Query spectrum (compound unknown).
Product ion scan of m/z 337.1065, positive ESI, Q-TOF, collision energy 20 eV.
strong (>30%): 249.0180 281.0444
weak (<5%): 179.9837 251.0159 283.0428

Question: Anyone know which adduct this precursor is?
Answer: [M+H]+
Question: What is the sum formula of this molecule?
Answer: C15H17ClN4O3
Question: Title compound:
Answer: methyl 5-(1-tert-butyl-1H-1,2,4-triazole-3-amido)-2-chlorobenzoate
Question: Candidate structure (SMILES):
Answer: c1(C(=O)Nc2ccc(Cl)c(C(=O)OC)c2)ncn(C(C)(C)C)n1
